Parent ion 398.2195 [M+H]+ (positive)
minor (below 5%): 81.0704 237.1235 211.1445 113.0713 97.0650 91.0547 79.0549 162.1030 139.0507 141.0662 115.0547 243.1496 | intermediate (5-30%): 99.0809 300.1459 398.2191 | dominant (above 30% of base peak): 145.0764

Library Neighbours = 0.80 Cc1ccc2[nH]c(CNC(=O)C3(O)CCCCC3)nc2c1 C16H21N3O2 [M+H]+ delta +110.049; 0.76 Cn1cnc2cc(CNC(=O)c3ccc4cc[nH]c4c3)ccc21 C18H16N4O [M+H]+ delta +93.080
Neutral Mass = 397.2114
Candidate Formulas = C21H27N5O3 (+2.1 ppm), C17H32FNO8 (+2.6 ppm), C18H31ClF3N3O (+3.6 ppm), C18H37ClNO4P (-6.7 ppm), C13H28FN7O6 (+9.3 ppm); 55 CHNOPSFCl formulas within 10 ppm
Formula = C21H27N5O3
Fragments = 300.1459 C15H18N5O2+, 237.1235 C12H17N2O3+, 211.1445 C11H19N2O2+, 145.0764 C9H9N2+, 113.0713 C5H9N2O+, 99.0809 C6H11O+, 81.0704 C6H9+
Diagnostic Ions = 91.0547 = benzyl/tropylium
Groups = amide, benzene ring, pyrazole
Smiles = n1(C)nc(C)c(C(=O)NCc2ccc3cnn(C)c3c2)c1OCC1CCCCO1
Instrument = Bruker timsTOF Pro 2
Collision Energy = stepped 20/40/60 eV
Ccs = 194.3
